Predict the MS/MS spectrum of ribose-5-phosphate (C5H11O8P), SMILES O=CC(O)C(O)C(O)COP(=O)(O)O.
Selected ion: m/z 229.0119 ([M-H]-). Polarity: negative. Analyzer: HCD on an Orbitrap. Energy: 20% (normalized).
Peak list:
96.969 (100) [H2O4P-],
78.959 (26) [O3P-],
138.980 (16) [C2H4O5P-],
229.011 (7) [C5H10O8P-],
168.990 (2) [C3H6O6P-]
